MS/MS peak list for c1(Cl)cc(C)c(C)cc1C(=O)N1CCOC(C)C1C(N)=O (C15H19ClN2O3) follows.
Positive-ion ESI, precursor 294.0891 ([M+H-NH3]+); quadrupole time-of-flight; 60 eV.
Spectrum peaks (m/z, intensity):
77.039 | 57 (C6H5+),
102.047 | 10 (C8H6+),
103.055 | 100 (C8H7+),
104.062 | 42 (C8H8+),
137.016 | 4 (C8H6Cl+),
139.031 | 78 (C8H8Cl+),
167.026 | 51 (C9H8ClO+)
Collision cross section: 161.5
